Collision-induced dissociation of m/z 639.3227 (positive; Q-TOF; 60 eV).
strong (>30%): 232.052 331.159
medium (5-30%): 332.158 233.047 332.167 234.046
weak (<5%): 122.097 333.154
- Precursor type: [2M+Na]+
- Theoretical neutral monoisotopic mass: 308.1671
- Which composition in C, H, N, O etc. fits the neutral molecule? C15H24N4OS
- What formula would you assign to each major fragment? 233.047 C8H10N4NaOS+, 232.052 C9H11N3NaOS+
- Structural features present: urea; pyrrolidine
- 2D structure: n1nc(C2CCCCC2)sc1NC(=O)N1CCCC1(C)C
